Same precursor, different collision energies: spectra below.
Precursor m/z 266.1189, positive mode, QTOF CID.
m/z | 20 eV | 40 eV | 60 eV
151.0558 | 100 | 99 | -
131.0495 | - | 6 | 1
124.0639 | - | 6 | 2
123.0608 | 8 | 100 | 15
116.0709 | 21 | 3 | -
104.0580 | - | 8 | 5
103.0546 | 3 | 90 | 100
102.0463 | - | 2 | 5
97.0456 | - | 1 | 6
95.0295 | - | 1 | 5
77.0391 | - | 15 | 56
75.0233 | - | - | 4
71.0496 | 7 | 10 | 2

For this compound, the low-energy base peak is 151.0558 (C9H8FO+) and the high-energy base peak is 103.0546 (C8H7+).
Question: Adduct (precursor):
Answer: [M+H]+
Question: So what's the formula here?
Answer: C14H16FNO3
Question: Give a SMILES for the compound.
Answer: O=C(NC1CCOc2c(F)cccc21)C1CCCO1
